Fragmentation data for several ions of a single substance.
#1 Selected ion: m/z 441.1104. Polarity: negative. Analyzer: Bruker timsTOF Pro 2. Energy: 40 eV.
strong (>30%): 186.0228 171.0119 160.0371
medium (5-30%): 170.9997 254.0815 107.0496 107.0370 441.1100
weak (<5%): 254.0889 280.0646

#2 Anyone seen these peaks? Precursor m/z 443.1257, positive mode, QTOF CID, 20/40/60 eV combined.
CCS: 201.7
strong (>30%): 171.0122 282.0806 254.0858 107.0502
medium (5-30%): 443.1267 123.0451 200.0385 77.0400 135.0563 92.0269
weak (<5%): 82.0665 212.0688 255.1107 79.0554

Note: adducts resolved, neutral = 442.1177 from 441.1104 as [M-H]-; 442.1184 from 443.1257 as [M+H]+.
FORMULA: C20H21F3N2O4S
FRAGMENTS: from the [M-H]- precursor, 186.0228 C7H8NO3S-, 171.0119 C7H7O3S-, 160.0371 C7H5F3N-, 107.0496 C7H7O-
SMILES: C1CN(S(=O)(=O)c2ccc(OC)cc2)CCC1C(=O)Nc1ccc(C(F)(F)F)cc1
